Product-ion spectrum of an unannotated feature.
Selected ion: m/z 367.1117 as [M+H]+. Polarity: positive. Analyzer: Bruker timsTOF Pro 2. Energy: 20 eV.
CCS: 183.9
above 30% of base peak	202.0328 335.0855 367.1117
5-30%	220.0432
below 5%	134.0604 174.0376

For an [M+H]+ ion, the uncharged species has mass 367.1117 - 1.0073 = 366.1044 Da.
formula_candidates=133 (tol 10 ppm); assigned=C20H18N2O3S; error=+1.7 ppm; rdbe=13
Assigned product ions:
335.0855 C19H15N2O2S+, loss of methanol (CH4O)
202.0328 C11H8NOS+, loss of C9H11NO2
Verdict: COC(=O)c1ccccc1N(C)C(=O)c1csc(-c2ccc(C)cc2)n1 (formula C20H18N2O3S).
A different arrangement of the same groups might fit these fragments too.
